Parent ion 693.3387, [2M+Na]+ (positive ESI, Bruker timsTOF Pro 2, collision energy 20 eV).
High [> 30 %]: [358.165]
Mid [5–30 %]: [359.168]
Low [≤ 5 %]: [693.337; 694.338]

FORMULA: C19H21N5O
